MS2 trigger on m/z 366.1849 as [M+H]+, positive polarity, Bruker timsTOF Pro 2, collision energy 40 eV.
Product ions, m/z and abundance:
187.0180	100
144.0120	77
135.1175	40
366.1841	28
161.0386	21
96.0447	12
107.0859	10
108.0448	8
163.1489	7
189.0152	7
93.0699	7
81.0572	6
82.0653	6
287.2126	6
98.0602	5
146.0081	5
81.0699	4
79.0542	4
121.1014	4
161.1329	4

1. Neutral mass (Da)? 365.1773
2. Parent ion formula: C18H28N3O3S+
3. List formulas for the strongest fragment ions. 163.1489 C12H19+, 144.0120 C5H6NO2S+, 135.1175 C10H15+, 108.0448 C6H6NO+, 107.0859 C8H11+
4. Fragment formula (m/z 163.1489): C12H19+
5. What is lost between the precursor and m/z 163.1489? C6H9N3O3S
6. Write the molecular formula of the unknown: C18H27N3O3S
7. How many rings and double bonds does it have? 7
8. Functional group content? amide, sulfonamide
9. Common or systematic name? N-[2-(adamantan-1-yl)ethyl]-1-methyl-4-sulfamoyl-1H-pyrrole-2-carboxamide
10. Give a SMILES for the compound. Cn1cc(S(N)(=O)=O)cc1C(=O)NCCC12CC3CC(CC(C3)C1)C2
